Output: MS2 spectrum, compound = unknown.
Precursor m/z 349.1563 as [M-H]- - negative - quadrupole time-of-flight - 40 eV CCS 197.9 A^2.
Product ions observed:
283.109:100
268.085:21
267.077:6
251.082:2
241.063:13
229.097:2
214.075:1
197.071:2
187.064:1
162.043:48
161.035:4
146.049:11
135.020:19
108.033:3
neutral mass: 350.1630
precursor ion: C21H21N2O3-
fragments: 283.109 C16H15N2O3-; 268.085 C15H12N2O3-; 241.063 C13H9N2O3-; 162.043 C8H6N2O2-; 135.020 C6H3N2O2-
formula: C21H22N2O3
rdbe: 12
groups: amide, methoxy, benzene ring, pyridine
smiles: COc1cc(C)ccc1Oc1ccc(NC(=O)C2CC3C=CC2C3)cn1
